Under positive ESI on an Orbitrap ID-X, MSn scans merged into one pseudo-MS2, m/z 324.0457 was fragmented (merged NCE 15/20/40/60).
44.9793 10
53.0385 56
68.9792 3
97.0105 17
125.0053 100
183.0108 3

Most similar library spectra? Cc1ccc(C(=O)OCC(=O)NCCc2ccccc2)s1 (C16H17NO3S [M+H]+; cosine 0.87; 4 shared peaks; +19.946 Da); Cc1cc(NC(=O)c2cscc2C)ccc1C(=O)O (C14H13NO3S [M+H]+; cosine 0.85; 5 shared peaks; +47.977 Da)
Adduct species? [M+H]+
Candidate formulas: C15H14ClNO3S (+0.4 ppm), C7H18ClN3O5S2 (+2.4 ppm), C12H15ClFNO4S (-3.1 ppm), C10H14ClF4NO2S (+4.4 ppm), C8H17Cl2FN3O3P (+4.8 ppm); 43 CHNOPSFCl formulas within 5 ppm
Which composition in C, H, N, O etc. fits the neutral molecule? C15H14ClNO3S
Major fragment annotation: 125.0053 C6H5OS+; 97.0105 C5H5S+
Note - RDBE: 9
Functional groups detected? ester; amide; benzene ring; thiophene; aryl chloride
What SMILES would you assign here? Cc1ccsc1C(=O)OCC(=O)NCc1cccc(Cl)c1
